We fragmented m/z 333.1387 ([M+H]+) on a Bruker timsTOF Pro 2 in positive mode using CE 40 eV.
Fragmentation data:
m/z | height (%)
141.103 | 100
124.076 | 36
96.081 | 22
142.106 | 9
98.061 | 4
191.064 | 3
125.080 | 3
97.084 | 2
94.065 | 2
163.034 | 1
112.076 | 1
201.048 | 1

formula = C16H20N4O2S
groups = amide; tertiary amine; nitrile; pyrrolidine; thiophene
name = 1-[1-({3-cyano-4H,5H,6H-cyclopenta[b]thiophen-2-yl}carbamoyl)ethyl]pyrrolidine-3-carboxamide
smiles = CC(C(=O)Nc1sc2c(c1C#N)CCC2)N1CCC(C(N)=O)C1
